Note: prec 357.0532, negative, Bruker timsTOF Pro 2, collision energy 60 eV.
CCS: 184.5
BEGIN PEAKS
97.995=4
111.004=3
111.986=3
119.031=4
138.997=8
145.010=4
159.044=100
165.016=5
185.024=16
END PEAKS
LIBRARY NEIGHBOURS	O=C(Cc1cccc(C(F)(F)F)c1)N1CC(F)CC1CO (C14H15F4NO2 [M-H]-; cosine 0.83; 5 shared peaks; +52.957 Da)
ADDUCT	[M-H]-
CANDIDATE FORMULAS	C13H8ClFN10 (-0.3 ppm), C15H13F3N2O3S (+1.6 ppm), C13H10N8O3S (+2.3 ppm); 153 CHNOPSFCl formulas within 10 ppm
FORMULA	C15H13F3N2O3S
FRAGMENTS	165.016 C9H3F2O-; 159.044 C8H6F3-; 145.010 C9H2FO-; 138.997 C5H3N2OS-; 97.995 C3H2N2S-
RDBE	9
GROUPS	ester, amide, methoxy, benzene ring, thiazole, trifluoromethyl
SMILES	COC(=O)Cc1csc(NC(=O)Cc2cccc(C(F)(F)F)c2)n1
